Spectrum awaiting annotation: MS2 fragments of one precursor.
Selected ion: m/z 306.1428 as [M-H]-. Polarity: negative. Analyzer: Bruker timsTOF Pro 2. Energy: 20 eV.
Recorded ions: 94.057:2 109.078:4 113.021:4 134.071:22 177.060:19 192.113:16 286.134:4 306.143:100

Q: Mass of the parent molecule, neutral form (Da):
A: 307.1496
Q: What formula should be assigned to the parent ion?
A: C16H18F2N3O-
Q: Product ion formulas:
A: 192.113 C10H14N3O-; 177.060 C10H8FNO-; 134.071 C7H8N3-
Q: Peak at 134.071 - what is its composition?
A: C7H8N3-
Q: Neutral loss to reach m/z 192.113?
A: C6H4F2
Q: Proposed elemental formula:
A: C16H19F2N3O
Q: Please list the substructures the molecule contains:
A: amide; benzene ring; pyrazole; aryl fluoride
Q: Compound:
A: N-[1-(2,5-difluorophenyl)propyl]-2-(3,5-dimethyl-1H-pyrazol-4-yl)acetamide
Q: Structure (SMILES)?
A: c1(C(CC)NC(=O)Cc2c(C)n[nH]c2C)cc(F)ccc1F
